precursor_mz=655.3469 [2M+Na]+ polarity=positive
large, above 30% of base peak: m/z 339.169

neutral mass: 316.1787
formula: C18H24N2O3
precursor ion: C36H48N4NaO6+
fragments: 339.169 C18H24N2NaO3+
instrument: Bruker timsTOF Pro 2
collision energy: 20 eV
ccs: 245.3
